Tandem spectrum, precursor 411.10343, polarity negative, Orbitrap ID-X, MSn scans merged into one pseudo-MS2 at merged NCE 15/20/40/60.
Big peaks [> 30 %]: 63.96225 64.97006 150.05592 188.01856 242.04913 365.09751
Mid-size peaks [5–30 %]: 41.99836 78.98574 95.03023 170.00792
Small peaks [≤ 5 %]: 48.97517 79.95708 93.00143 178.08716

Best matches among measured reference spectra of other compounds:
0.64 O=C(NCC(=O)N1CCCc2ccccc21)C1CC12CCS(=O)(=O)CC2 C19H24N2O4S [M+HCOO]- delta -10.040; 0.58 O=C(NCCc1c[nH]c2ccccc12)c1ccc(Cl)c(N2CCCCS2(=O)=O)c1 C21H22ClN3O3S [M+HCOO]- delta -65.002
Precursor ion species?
[M+HCOO]-
Which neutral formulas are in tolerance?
C17H19FN2O4S (+0.7 ppm), C13H24ClN4O2PS (+1.7 ppm), C12H23ClN6OS2 (-3.0 ppm), C18H12F2N6O (+3.2 ppm), C20H18F4S (-3.6 ppm); 66 CHNOPSFCl formulas within 5 ppm
Best-fit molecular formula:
C17H19FN2O4S
Determine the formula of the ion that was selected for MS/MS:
C18H20FN2O6S-
Main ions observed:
242.04913 C10H12NO4S-, 150.05592 C8H8NO2-, 64.97006 HO2S-
Marker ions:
41.99836 = cyanate
SMILES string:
C(CS(=O)(=O)NCc1ccc(F)cc1)NC(=O)c1cccc(OC)c1
